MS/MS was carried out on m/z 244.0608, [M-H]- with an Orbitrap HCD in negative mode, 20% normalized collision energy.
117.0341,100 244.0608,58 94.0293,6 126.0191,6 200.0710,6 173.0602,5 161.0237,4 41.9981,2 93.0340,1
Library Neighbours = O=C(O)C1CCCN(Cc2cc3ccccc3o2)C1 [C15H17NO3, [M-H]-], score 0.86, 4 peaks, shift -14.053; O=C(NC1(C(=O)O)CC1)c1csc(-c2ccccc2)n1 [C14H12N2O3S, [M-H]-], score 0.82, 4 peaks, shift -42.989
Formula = C13H11NO4
Diagnostic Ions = 41.9981 = cyanate
Smiles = O=C(NC1(C(=O)O)CC1)c1cc2ccccc2o1
